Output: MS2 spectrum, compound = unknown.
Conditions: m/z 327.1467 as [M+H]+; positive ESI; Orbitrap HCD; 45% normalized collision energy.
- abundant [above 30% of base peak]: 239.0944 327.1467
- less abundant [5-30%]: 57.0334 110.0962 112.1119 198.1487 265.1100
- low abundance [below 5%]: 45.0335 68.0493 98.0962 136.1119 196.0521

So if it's [M+H]+, the molecule itself is 327.1467 - 1.0073 = 326.1394 Da.
How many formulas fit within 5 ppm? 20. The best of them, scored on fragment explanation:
C15H23N2O4P -0.4 ppm, 100%
C16H23ClN2O3 -0.9 ppm, 100%
C14H19FN4O4 +1.2 ppm, 99%
C11H20F2N4O5 -2.3 ppm, 100%
The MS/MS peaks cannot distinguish C16H23ClN2O3 from C15H23N2O4P. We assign C16H23ClN2O3 (-0.9 ppm error, RDBE 6).
Top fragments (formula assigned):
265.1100 C14H18ClN2O+, loss of C2H6O2
239.0944 C12H16ClN2O+, loss of C4H8O2
198.1487 C11H20NO2+, loss of C5H4ClNO
110.0962 C7H12N+, loss of C9H12ClNO3
57.0334 C3H5O+, loss of C13H19ClN2O2
Product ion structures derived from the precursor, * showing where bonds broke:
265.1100 *CC(*)CN1CCC(COc2ccncc2Cl)CC1
239.0944 *CN1CCC(COc2ccncc2Cl)CC1
198.1487 *CC1CCN(CC2COCCO2)CC1
110.0962 *CC1CCN(C*)CC1
Match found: C16H23ClN2O3 / Clc1cnccc1OCC1CCN(CC2COCCO2)CC1
